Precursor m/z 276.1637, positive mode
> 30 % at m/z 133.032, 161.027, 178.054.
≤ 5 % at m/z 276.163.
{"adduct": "[M+H]+", "neutral_mass": "275.1555", "formula": "C13H25NO3S", "fragments": "178.054 C6H12NO3S+; 161.027 C6H9O3S+; 133.032 C5H9O2S+", "smiles": "CCC(CC)(CC)NC(=O)CC1CCS(=O)(=O)C1", "instrument": "Bruker timsTOF Pro 2", "collision_energy": "20/40/60 eV combined", "ccs": "165.2"}
